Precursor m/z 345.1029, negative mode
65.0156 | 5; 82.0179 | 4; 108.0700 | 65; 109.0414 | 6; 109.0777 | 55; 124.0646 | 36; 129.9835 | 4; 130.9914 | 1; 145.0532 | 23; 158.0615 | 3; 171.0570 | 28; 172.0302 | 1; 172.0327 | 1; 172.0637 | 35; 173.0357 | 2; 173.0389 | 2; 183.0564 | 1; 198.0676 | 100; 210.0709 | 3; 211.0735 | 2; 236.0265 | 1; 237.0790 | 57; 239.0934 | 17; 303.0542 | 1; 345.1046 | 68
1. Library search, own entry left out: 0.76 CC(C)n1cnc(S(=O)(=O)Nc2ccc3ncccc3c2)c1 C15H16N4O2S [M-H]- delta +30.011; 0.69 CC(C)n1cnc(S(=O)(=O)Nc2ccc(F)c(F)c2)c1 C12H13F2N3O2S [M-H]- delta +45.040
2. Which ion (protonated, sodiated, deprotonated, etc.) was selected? [M-H]-
3. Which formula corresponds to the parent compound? C16H18N4O3S
4. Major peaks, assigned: 171.0570 C10H7N2O-, 109.0777 C6H9N2-, 108.0700 C6H8N2-
5. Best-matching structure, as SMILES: Cc1cc2cc(NS(=O)(=O)c3cn(C(C)C)cn3)ccc2[nH]c1=O
6. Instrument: Bruker timsTOF Pro 2
7. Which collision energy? 40 eV
8. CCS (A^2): 187.8
